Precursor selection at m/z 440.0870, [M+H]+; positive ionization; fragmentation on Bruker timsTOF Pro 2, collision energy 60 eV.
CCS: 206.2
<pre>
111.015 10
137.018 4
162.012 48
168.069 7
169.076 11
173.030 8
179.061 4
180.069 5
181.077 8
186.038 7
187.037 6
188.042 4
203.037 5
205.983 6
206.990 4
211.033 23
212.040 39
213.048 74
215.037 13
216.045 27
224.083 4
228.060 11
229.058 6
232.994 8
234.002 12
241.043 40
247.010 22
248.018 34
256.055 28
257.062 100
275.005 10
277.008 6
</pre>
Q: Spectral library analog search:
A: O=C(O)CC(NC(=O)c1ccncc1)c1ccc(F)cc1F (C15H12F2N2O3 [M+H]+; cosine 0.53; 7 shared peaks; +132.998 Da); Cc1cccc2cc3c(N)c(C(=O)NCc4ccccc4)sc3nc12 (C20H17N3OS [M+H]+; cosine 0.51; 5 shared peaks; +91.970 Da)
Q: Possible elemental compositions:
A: C19H22ClN3O3S2 (+1.4 ppm), C11H18ClF4N7O3S (-4.4 ppm), C21H23Cl2NO3S (+4.9 ppm), C19H13N5O8 (+7.5 ppm); 291 CHNOPSFCl formulas within 10 ppm
Q: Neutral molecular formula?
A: C19H22ClN3O3S2
Q: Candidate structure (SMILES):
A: Cc1nn(-c2ccccc2Cl)c2sc(C(=O)NC(C)(C)CCS(C)(=O)=O)cc12
